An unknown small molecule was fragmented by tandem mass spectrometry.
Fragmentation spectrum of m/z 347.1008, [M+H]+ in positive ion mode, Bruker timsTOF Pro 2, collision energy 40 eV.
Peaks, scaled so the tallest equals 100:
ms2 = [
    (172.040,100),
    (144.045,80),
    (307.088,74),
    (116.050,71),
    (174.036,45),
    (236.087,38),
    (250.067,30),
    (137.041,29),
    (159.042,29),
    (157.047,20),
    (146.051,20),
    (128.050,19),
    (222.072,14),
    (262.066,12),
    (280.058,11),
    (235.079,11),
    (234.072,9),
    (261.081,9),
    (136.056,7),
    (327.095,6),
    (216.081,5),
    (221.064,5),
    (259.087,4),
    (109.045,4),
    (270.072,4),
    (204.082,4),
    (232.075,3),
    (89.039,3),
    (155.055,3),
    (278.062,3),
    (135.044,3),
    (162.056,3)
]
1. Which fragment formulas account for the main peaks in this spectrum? 307.088 C18H12FN2O2+, 172.040 C10H6NO2+, 116.050 C8H6N+
2. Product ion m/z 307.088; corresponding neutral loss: F2H2
3. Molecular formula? C18H13F3N2O2
4. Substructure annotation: amide, benzene ring, pyridine, trifluoromethyl
5. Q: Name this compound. 2-oxo-N-{[3-(trifluoromethyl)phenyl]methyl}-1,2-dihydroquinoline-4-carboxamide
6. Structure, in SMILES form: O=C(NCc1cccc(C(F)(F)F)c1)c1cc(=O)[nH]c2ccccc12
